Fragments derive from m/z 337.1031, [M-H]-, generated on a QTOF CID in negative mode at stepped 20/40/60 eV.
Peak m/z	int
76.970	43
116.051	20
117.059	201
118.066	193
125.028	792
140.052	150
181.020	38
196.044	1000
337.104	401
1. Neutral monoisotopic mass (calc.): 338.1100
2. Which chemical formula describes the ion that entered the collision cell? C16H18FN2O3S-
3. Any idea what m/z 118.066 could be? C8H8N-
4. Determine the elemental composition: C16H19FN2O3S
5. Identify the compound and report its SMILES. COc1ccc(F)cc1NC(C)c1ccc(NS(C)(=O)=O)cc1
6. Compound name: N-(4-{1-[(5-fluoro-2-methoxyphenyl)amino]ethyl}phenyl)methanesulfonamide
